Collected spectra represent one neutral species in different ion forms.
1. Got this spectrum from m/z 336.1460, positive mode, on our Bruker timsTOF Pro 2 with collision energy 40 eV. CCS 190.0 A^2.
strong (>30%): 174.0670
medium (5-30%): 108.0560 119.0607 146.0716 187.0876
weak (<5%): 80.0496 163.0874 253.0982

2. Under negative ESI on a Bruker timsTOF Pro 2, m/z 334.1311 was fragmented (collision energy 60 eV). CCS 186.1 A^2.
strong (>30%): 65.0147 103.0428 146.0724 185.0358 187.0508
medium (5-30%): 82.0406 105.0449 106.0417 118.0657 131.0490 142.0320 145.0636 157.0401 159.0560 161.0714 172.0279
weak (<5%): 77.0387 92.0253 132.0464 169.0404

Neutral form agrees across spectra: 335.1387 from 336.1460 as [M+H]+; 335.1384 from 334.1311 as [M-H]-.
Q: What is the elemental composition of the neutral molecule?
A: C18H17N5O2
Q: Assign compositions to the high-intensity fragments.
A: from the [M-H]- precursor, 187.0508 C10H7N2O2-; 157.0401 C9H5N2O-; 146.0724 C8H8N3-; 118.0657 C8H8N-; 103.0428 C7H5N-
Q: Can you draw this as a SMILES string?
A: Cc1nc2ccnn2c(C)c1C(=O)Nc1ccc2c(c1)CCC(=O)N2
